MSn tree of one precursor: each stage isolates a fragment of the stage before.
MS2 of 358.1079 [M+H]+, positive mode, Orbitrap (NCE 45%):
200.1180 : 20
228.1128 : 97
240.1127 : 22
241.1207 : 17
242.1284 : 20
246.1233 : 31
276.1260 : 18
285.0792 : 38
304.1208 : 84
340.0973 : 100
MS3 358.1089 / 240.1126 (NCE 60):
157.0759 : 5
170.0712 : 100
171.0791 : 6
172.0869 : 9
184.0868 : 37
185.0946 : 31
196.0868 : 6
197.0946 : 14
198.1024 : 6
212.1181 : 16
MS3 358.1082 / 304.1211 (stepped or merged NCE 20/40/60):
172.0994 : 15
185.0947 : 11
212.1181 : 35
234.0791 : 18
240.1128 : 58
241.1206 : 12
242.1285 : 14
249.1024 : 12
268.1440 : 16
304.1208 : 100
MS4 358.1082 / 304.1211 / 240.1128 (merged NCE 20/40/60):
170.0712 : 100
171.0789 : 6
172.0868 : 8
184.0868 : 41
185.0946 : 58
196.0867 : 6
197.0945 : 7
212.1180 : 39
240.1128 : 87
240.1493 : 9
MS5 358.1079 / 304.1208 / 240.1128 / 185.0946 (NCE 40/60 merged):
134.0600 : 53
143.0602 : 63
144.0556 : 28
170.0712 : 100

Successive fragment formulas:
C16H22Cl2N3O2+, minus C2H8Cl2O gives C14H14N3O+
C16H22Cl2N3O2+, minus ClH3O gives C16H19ClN3O+, minus C2H5Cl gives C14H14N3O+, minus C3H3O gives C11H11N3+
Q: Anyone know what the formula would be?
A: C16H21Cl2N3O2
Q: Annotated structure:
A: Cn1c(CCCC(=O)O)nc2cc(N(CCCl)CCCl)ccc21
Q: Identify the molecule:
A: Bendamustine
